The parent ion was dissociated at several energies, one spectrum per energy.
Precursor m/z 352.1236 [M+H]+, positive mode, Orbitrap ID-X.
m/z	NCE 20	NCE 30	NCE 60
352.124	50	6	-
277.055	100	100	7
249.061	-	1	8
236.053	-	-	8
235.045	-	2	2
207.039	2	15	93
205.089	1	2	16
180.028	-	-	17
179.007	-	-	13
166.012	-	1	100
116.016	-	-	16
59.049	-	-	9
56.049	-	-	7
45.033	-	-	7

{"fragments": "277.055 C12H10FN4OS+; 205.089 C10H10FN4+; 116.016 C4H6NOS+", "formula": "C15H18FN5O2S", "smiles": "COCCNC(=O)CSc1nnc2n1CCN2c1ccc(F)cc1"}
